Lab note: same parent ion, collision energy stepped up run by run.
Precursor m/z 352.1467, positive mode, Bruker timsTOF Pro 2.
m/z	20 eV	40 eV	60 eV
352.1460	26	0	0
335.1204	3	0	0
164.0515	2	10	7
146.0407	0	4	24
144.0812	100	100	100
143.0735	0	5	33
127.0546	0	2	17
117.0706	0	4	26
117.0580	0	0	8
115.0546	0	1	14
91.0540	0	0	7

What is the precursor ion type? [M+H]+
Assigned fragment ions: 164.0515 C9H7FNO+; 146.0407 C9H5FN+; 144.0812 C10H10N+; 143.0735 C10H9N+; 127.0546 C10H7+; 115.0546 C9H7+
Candidate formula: C20H18FN3O2
Give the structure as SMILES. c12ccccc1[nH]cc2CCNC(=O)C1CC(=O)Nc2cc(F)ccc21
Can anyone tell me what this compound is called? 7-fluoro-N-[2-(1H-indol-3-yl)ethyl]-2-oxo-1,2,3,4-tetrahydroquinoline-4-carboxamide
